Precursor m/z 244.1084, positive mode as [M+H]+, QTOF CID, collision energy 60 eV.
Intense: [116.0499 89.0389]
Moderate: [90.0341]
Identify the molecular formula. C13H13N3O2
Candidate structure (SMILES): CC(C)c1noc(=O)n1Cc1cccc(C#N)c1
